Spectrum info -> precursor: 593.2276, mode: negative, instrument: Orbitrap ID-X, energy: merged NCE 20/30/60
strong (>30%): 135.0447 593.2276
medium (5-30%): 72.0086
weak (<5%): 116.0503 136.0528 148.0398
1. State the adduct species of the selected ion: [M-H]-
2. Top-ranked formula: C35H34N2O7
3. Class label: Carboxylic acids and derivatives / Amino acids, peptides, and analogues
4. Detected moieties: carboxylic acid; alcohol; secondary amine; nitrile; benzene ring
5. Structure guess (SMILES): Cc1cc(CNC(CO)C(=O)O)c(OCc2cccc(C#N)c2)cc1OCc1cccc(-c2ccc3c(c2)OCCO3)c1C
